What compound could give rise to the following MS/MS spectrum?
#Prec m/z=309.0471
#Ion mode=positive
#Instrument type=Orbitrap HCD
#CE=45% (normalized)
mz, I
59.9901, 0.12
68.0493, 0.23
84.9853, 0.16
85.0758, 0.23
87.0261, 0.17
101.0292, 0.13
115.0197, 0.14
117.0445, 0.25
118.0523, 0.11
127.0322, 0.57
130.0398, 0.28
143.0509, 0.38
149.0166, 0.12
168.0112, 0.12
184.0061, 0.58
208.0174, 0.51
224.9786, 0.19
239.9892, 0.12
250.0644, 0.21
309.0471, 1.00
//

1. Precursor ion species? [M+H]+
2. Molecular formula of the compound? C12H12N4O2S2
3. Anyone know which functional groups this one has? aniline nitrogen, sulfonamide, benzene ring
4. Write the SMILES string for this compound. CCCc1nnc(NC2=NS(=O)(=O)c3ccccc32)s1
